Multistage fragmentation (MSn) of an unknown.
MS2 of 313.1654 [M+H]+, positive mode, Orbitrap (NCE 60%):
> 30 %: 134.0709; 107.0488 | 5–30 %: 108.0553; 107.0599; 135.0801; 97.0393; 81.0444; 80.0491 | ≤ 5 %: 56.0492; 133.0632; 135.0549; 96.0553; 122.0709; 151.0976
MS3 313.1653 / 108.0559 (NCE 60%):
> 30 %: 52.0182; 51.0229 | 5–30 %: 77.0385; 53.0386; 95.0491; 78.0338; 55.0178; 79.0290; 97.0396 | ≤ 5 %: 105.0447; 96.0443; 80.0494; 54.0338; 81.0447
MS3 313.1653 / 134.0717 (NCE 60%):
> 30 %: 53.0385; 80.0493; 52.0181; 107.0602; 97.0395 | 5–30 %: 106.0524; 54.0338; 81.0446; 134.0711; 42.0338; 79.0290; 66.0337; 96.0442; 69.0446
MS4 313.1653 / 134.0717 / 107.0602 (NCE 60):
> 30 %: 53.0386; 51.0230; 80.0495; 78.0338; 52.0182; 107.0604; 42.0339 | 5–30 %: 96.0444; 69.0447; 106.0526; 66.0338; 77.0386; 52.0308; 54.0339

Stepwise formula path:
C17H21N4O2+, minus C12H15NO2 gives C5H6N3+
C17H21N4O2+, minus C10H13NO2 gives C7H8N3+, minus CHN gives C6H7N2+
1. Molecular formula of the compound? C17H20N4O2
2. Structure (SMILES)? CCOc1ccc(CC(=O)NC2CN(c3cnccn3)C2)cc1
